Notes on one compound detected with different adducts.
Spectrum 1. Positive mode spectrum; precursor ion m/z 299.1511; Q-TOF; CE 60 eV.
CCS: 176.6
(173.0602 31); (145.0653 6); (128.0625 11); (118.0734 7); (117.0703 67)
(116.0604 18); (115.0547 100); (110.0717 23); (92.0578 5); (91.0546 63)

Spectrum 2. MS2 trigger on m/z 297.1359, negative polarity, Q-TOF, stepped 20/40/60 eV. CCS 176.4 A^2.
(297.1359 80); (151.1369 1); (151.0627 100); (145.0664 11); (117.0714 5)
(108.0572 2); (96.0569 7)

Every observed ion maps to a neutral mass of 298.1438 from 299.1511 as [M+H]+; 298.1432 from 297.1359 as [M-H]-.
{"formula": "C16H18N4O2", "fragments": "from the [M+H]+ precursor, 173.0602 C11H9O2+, 128.0625 C10H8+, 117.0703 C9H9+, 115.0547 C9H7+, 110.0717 C5H8N3+", "smiles": "Cc1nc(CCNC(=O)c2oc3c(C)cccc3c2C)n[nH]1", "name": "3,7-dimethyl-N-[2-(5-methyl-1H-1,2,4-triazol-3-yl)ethyl]-1-benzofuran-2-carboxamide"}
